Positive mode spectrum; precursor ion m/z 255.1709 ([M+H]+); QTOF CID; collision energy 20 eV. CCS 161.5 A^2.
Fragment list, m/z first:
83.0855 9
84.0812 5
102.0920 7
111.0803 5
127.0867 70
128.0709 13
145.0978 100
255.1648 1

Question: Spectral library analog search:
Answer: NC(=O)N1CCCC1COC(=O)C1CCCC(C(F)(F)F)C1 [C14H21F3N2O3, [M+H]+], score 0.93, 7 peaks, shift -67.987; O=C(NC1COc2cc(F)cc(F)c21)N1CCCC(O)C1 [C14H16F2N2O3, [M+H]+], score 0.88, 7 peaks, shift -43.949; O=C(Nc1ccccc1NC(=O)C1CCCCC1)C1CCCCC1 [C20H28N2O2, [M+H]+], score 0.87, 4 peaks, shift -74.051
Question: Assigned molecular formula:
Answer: C13H22N2O3
Question: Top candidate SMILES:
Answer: NC(=O)N1CCCC1COC(=O)CC1CCCC1
Question: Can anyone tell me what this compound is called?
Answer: (1-carbamoylpyrrolidin-2-yl)methyl 2-cyclopentylacetate
